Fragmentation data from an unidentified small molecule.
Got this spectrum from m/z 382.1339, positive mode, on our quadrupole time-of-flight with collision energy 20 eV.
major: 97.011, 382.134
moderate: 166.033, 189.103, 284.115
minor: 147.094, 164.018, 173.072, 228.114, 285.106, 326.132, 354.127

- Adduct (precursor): [M+H]+
- Determine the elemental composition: C19H19N5O2S
- Proper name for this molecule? N-(2-{1-[(thiophen-2-yl)methyl]-1H-1,2,3-triazole-4-carbonyl}-1,2,3,4-tetrahydroisoquinolin-5-yl)acetamide
- Suggested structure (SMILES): CC(=O)Nc1cccc2c1CCN(C(=O)c1cn(Cc3cccs3)nn1)C2
